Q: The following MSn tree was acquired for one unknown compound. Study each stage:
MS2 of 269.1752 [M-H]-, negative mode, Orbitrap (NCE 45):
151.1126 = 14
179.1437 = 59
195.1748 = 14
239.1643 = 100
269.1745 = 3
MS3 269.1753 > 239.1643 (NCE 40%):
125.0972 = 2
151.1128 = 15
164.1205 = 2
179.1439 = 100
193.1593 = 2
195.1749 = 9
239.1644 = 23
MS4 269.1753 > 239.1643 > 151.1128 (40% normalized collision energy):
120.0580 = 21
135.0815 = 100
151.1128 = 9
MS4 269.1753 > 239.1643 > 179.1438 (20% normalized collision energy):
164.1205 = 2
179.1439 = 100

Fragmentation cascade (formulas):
C15H25O4- -(CH2O)-> C14H23O3- -(C4H8O2)-> C10H15O-
C15H25O4- -(CH2O)-> C14H23O3- -(C2H4O2)-> C12H19O-
formula: C15H26O4
smiles: C1(C)(C)CC(C)(CO)C2(O)C(C(=O)O)C(C)CCC12
